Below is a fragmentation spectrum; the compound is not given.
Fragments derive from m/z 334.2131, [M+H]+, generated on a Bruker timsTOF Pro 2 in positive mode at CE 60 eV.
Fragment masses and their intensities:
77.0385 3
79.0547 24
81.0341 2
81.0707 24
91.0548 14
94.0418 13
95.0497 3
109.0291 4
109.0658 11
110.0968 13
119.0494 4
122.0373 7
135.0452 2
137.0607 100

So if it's [M+H]+, the molecule itself is 334.2131 - 1.0073 = 333.2058 Da.
Neutral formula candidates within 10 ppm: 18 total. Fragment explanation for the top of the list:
C11H27N9OS -0.3 ppm, 98%
C15H28FN3O4 -1.7 ppm, 97%
C18H27N3O3 +1.7 ppm, 100%
Rather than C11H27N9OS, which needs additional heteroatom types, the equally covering C18H27N3O3 is selected (+1.7 ppm, RDBE 7).
Breaking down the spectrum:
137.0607 C8H9O2+, loss of C10H19N3O
119.0494 C8H7O+, loss of C10H21N3O2
110.0968 C7H12N+, loss of C11H16N2O3
109.0658 C7H9O+, loss of C11H19N3O2
91.0548 C7H7+, loss of C11H21N3O3
81.0707 C6H9+, loss of C12H19N3O3
79.0547 C6H7+, loss of C12H21N3O3
77.0385 C6H5+, loss of C12H23N3O3
It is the C18H27N3O3 compound drawn as C1(C(N)=O)CCCN1C1CCN(C(=O)c2ccoc2C(C)C)CC1.
